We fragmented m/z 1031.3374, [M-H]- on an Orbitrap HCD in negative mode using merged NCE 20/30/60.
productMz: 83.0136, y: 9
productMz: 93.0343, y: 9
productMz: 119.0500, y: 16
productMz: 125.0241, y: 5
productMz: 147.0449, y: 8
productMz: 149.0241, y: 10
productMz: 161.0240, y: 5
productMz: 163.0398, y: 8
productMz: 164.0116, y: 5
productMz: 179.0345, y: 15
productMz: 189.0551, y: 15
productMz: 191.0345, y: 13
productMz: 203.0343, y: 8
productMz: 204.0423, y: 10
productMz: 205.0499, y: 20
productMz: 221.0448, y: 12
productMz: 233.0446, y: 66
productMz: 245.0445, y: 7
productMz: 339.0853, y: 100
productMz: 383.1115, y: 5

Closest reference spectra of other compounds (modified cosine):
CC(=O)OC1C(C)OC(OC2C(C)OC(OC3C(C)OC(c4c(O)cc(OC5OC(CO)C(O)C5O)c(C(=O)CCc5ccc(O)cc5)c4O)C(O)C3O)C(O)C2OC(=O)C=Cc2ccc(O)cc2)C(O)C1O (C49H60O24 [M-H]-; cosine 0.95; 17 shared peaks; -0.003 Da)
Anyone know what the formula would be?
C49H60O24
Substructure-indicative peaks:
163.0398 = coumarate
Identify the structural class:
Flavonoid glycosides
Enter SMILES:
CC(=O)OC1C(OC2C(C)OC(Oc3cc(O)c(C4OCC(O)C(O)C4OC4OC(C)C(O)C(O)C4O)c(O)c3C(=O)CCc3ccc(O)cc3)C(OC(=O)C=Cc3ccc(O)cc3)C2O)OC(C)C(O)C1O
